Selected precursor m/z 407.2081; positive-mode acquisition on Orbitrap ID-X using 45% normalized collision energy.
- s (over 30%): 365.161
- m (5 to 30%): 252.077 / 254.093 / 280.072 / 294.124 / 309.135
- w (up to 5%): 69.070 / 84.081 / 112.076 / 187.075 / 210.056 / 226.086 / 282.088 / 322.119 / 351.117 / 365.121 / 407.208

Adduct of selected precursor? [M+H]+
How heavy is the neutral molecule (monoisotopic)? 406.2005
Q: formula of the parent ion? C23H27N4O3+
Q: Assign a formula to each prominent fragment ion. 365.161 C20H21N4O3+, 309.135 C17H17N4O2+, 294.124 C17H16N3O2+, 282.088 C15H12N3O3+, 280.072 C15H10N3O3+, 254.093 C14H12N3O2+, 252.077 C14H10N3O2+, 69.070 C5H9+
What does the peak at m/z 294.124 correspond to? C17H16N3O2+
What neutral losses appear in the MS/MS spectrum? C3H6 (propene) to 365.161
Which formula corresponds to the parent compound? C23H26N4O3
What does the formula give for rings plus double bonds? 13
Contained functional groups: amide, benzene ring, pyridine, pyrrolidine, pyrazole
Can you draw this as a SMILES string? C1C(C)CCN1C(=O)c1cc(-c2ccc3c(c2)OCCO3)nc2c1cnn2C(C)C
